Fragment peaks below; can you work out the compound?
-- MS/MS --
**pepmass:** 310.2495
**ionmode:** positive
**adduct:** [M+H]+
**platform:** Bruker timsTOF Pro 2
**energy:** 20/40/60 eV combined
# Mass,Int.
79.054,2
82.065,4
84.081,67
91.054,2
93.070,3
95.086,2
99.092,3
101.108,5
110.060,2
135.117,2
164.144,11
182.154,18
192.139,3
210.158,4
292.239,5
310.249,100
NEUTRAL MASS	309.2416
FRAGMENTS	182.154 C11H20NO+; 164.144 C11H18N+; 84.081 C5H10N+
FORMULA	C17H31N3O2
SMILES	CN1CCN(C(=O)CN2CCCC2C2CCCCC2O)CC1
